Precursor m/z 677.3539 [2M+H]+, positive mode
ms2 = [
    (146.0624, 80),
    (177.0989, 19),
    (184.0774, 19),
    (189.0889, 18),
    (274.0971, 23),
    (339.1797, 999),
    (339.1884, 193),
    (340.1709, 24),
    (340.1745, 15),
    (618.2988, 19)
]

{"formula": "C19H22N4O2", "smiles": "COc1cc(C#N)ccc1Cn1nc(C)c(C2CCCC(=O)N2)c1C", "instrument": "Bruker timsTOF Pro 2", "collision_energy": "40 eV", "ccs": "247.4"}
